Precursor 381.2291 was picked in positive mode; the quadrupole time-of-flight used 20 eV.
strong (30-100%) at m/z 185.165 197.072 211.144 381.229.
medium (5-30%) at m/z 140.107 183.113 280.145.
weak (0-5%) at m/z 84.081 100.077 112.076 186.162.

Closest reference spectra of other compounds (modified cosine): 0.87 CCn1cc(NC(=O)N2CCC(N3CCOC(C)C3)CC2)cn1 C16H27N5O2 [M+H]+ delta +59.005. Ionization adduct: [M+H]+. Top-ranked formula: C22H28N4O2. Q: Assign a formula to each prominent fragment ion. 211.144 C11H19N2O2+, 197.072 C12H9N2O+, 185.165 C10H21N2O+. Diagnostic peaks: 84.081 = tetrahydropyridinium (piperidine type). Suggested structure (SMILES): CC1CN(C2CCN(C(=O)Nc3cccnc3-c3ccccc3)CC2)CCO1.
